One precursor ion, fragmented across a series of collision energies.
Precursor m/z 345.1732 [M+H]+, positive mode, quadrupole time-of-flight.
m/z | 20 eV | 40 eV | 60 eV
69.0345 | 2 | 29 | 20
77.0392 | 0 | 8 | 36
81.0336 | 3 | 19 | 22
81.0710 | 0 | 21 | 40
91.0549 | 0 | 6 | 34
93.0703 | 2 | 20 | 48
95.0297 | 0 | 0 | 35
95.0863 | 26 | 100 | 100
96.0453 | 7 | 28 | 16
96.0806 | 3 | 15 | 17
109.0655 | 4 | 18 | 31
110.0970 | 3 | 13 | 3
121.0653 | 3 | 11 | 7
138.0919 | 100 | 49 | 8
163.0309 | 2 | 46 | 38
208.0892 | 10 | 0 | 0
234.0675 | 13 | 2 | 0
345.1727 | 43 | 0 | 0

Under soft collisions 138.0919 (C8H12NO+) leads; under hard collisions 95.0863 (C7H11+) leads.
{"formula": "C18H21FN4O2", "smiles": "CC(NC(=O)N1CC2C(C1)C2(C)C)c1nc(-c2cccc(F)c2)no1"}
